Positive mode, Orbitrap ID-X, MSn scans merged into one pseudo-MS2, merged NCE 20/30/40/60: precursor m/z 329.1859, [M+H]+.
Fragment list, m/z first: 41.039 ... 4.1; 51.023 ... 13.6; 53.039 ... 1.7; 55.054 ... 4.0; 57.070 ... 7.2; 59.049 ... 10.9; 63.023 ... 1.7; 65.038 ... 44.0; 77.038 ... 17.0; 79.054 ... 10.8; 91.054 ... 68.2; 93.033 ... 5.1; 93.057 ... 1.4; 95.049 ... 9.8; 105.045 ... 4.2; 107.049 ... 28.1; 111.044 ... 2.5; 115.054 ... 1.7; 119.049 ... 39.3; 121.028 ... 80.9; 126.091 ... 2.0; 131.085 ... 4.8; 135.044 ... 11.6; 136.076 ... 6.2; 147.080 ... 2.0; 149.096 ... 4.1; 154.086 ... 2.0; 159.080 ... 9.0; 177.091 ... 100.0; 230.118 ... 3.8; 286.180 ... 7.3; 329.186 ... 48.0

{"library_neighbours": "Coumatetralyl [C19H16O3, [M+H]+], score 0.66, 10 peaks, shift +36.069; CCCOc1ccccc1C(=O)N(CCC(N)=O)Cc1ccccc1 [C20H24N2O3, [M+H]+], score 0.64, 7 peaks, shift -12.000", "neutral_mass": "328.1787", "formula": "C19H24N2O3", "smiles": "c12c(noc1NC(=O)c1ccccc1OCCCC)CCC(C)C2"}
